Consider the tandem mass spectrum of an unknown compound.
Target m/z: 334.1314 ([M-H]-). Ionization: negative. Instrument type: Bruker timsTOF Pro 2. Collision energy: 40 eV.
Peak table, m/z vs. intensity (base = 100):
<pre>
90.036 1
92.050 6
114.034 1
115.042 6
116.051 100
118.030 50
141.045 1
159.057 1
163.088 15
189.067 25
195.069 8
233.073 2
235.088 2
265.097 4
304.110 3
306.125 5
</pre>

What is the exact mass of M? 335.1382
Elemental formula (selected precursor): C18H16N5O2-
Fragmentation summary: 189.067 C10H9N2O2-; 118.030 C7H4NO-; 116.051 C8H6N-
Interpret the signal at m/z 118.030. C7H4NO-
Which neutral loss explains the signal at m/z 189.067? C8H7N3
Suggest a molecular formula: C18H17N5O2
How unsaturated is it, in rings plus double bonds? 13
Notes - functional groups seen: amide; benzene ring
Canonical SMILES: CCNC(=O)c1cccc(NC(=O)c2ccc(-n3ccnn3)cc2)c1
What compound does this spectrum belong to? N-[3-(ethylcarbamoyl)phenyl]-4-(1H-1,2,3-triazol-1-yl)benzamide
